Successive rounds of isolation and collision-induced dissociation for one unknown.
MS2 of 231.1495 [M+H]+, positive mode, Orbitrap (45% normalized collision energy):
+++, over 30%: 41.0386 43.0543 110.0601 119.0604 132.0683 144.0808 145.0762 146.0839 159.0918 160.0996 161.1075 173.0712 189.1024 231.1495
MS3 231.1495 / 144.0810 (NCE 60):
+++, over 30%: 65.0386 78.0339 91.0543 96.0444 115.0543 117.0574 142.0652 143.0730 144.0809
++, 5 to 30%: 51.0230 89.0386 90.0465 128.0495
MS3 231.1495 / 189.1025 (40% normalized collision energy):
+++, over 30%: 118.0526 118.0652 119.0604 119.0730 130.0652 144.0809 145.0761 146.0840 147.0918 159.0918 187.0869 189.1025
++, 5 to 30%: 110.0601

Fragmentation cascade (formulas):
C14H19N2O+, minus C4H9NO gives C10H10N+
C14H19N2O+, minus C3H6 gives C11H13N2O+
1. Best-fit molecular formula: C14H18N2O
2. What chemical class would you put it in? Pyrazolopyridines
3. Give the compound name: ibudilast
4. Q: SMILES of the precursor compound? CC(C)C(=O)c1c(C(C)C)nn2ccccc12
